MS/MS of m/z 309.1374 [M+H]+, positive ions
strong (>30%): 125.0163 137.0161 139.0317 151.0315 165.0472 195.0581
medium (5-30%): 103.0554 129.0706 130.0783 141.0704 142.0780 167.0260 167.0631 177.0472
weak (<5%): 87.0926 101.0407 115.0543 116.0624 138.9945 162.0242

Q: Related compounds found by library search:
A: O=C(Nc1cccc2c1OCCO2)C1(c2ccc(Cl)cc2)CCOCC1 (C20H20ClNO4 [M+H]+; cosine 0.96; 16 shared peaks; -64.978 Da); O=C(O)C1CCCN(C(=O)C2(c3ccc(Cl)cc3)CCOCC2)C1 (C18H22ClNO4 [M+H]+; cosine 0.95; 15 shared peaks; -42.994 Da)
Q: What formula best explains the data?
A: C16H21ClN2O2
Q: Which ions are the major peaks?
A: 195.0581 C11H12ClO+, 177.0472 C11H10Cl+, 165.0472 C10H10Cl+, 151.0315 C9H8Cl+, 139.0317 C8H8Cl+, 137.0161 C8H6Cl+, 130.0783 C10H10+, 125.0163 C7H6Cl+
Q: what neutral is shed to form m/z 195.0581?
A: C5H10N2O
Q: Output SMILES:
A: Clc1ccc(C2(C(=O)N3CCC(N)C3)CCOCC2)cc1
Q: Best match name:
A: 1-[4-(4-chlorophenyl)oxane-4-carbonyl]pyrrolidin-3-amine
Q: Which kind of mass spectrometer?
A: Bruker timsTOF Pro 2
Q: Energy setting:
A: 40 eV
